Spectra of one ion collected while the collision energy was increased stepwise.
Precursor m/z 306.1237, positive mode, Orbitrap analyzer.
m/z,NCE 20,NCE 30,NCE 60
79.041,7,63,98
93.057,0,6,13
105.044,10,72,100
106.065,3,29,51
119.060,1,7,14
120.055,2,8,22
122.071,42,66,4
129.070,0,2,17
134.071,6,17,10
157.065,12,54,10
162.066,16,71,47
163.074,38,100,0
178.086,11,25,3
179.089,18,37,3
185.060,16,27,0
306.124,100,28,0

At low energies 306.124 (C18H16N3O2+) dominates the spectrum; 105.044 (C6H5N2+) does so at high energies.
Adduct	[M+H]+
Fragments	185.060 C12H9O2+, 163.074 C8H9N3O+, 162.066 C8H8N3O+, 157.065 C11H9O+, 134.071 C7H8N3+, 129.070 C10H9+, 122.071 C6H8N3+, 120.055 C6H6N3+
Formula	C18H15N3O2
Smiles	O=C(COc1cccc2ccccc12)NN=Cc1cccnc1
